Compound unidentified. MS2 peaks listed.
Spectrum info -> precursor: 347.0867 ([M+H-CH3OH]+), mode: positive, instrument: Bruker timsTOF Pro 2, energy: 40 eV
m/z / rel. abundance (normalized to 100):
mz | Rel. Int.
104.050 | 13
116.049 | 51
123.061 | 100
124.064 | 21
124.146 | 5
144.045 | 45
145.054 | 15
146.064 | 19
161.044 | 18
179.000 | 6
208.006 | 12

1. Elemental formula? C18H19FN2O4S
2. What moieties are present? lactam, methoxy, sulfonamide, benzene ring, aryl fluoride
3. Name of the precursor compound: N-{[4-fluoro-3-(methoxymethyl)phenyl]methyl}-1-oxo-1,2,3,4-tetrahydroisoquinoline-7-sulfonamide
4. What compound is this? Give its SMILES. COCc1cc(CNS(=O)(=O)c2ccc3c(c2)C(=O)NCC3)ccc1F
